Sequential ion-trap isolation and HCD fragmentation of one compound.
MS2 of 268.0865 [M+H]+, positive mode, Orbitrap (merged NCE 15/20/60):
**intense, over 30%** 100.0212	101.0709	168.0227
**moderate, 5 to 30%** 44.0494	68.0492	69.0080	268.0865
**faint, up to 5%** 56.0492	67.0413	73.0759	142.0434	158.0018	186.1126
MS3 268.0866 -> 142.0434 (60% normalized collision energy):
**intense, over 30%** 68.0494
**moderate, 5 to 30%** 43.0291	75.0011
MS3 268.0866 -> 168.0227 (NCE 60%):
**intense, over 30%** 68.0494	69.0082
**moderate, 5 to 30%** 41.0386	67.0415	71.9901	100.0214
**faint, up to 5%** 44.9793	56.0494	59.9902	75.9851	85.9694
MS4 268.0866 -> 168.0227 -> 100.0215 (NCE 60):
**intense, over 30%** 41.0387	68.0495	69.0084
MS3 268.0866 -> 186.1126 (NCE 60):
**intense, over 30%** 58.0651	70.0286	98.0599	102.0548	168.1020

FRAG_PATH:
C10H14N5O2S+ -(C5H6N2O2)-> C5H8N3S+
C10H14N5O2S+ -(C4H8N2O)-> C6H6N3OS+
FORMULA: C10H13N5O2S
SMILES: O=C(Nc1nc(C2CC2)ns1)NC1CCNC1=O
